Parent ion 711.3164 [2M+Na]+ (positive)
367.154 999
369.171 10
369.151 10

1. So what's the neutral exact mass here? 344.1649
2. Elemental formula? C18H21FN4O2
3. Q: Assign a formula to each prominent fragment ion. 367.154 C18H21FN4NaO2+
4. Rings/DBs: 10
5. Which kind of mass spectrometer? Bruker timsTOF Pro 2
6. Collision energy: 20/40/60 eV combined
7. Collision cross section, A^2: 258.7
